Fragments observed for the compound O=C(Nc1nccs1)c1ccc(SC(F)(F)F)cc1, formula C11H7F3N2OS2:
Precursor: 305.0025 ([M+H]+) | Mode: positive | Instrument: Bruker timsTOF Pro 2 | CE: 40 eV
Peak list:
strong (>30%): 204.994
medium (5-30%): 95.030 127.002 135.998 145.027 156.993 176.999 206.991
weak (<5%): 108.003 217.998 286.992
Collision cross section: 163.9
